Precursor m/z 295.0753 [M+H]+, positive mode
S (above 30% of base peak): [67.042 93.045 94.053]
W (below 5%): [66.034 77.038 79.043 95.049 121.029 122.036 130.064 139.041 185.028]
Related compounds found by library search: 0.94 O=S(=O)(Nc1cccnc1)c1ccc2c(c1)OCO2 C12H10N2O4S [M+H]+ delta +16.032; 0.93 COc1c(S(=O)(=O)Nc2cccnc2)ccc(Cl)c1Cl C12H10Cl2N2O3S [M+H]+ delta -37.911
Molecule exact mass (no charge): 294.0674
MolecularFormula: C13H14N2O4S
Main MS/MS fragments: 121.029 C7H5O2+; 94.053 C5H6N2+; 93.045 C5H5N2+; 77.038 C6H5+
Top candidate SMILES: COc1ccc(S(=O)(=O)Nc2cccnc2)cc1OC
Instrument: Bruker timsTOF Pro 2
CE: 60 eV
CCS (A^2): 171.5
